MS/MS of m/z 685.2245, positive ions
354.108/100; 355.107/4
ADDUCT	[2M+Na]+
FORMULA	C16H17N3O5
INSTRUMENT	Bruker timsTOF Pro 2
COLLISION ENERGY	40 eV
CCS	239.7
